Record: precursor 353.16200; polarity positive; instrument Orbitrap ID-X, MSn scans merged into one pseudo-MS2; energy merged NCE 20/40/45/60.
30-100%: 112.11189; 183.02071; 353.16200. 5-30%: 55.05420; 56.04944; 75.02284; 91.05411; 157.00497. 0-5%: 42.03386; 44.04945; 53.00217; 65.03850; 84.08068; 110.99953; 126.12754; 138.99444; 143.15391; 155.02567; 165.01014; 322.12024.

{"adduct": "[M+H]+", "formula": "C18H25ClN2O3", "smiles": "CNCCC1CCN(C(=O)Cc2cc(Cl)c3c(c2)OCCO3)CC1"}
